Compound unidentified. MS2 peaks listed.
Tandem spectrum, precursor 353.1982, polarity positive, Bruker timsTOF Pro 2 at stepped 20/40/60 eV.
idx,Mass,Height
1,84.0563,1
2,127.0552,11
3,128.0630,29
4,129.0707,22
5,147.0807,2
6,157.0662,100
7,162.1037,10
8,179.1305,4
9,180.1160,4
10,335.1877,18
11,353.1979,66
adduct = [M+H]+
formula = C20H24N4O2
smiles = Cn1cnnc1C1CC(O)C(CNC(=O)c2ccc3c(c2)CCC=C3)C1
